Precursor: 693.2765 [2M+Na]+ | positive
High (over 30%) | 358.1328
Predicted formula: C20H18FN3O
Instrument: Bruker timsTOF Pro 2
Energy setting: 20/40/60 eV combined
CCS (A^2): 255.5
